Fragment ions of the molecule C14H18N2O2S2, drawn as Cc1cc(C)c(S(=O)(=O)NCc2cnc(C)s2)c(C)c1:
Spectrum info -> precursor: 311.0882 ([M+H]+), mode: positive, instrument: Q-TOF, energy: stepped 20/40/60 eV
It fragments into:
86.0065	8	C3H4NS+
87.0139	4
99.0142	24	C4H5NS+
100.0217	15	C4H6NS+
112.0220	9	C5H6NS+
113.0205	10
119.0860	8	C9H11+
127.0328	35	C5H7N2S+
128.0403	17	C5H8N2S+
183.0481	2	C9H11O2S+
311.0889	100	C14H19N2O2S2+
Collision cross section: 174.2
